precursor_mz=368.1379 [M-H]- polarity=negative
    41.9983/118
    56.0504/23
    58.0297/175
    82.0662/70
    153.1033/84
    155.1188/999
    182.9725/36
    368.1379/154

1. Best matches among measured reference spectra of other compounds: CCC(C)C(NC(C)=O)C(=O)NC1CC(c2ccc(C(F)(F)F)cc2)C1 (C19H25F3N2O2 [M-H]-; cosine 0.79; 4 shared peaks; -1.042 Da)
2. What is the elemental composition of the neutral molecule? C17H24ClN3O4
3. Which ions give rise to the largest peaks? 155.1188 C8H15N2O-, 153.1033 C8H13N2O-, 82.0662 C5H8N-, 58.0297 C2H4NO-, 41.9983 CNO-
4. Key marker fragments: 41.9983 = cyanate
5. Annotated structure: c1c(NC(=O)N2CCCC(CNC(C)=O)C2)c(OC)cc(Cl)c1OC
6. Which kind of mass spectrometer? Orbitrap ID-X, MSn scans merged into one pseudo-MS2
7. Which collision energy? NCE 20/30/40/60 merged
